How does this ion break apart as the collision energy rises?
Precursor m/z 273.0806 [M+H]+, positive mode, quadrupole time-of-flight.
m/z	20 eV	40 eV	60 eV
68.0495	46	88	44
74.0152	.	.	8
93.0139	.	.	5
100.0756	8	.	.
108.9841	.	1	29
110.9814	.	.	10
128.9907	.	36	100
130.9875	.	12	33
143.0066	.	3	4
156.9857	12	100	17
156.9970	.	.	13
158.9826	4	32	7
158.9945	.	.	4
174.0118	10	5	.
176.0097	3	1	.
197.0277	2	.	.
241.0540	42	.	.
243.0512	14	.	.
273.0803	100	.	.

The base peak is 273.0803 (C12H15ClFN2O2+) when the collision energy is low and 128.9907 (C6H3ClF+) when it is high.
What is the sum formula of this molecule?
C12H14ClFN2O2
Identify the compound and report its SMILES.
COC1CNCC1NC(=O)c1ccc(Cl)c(F)c1
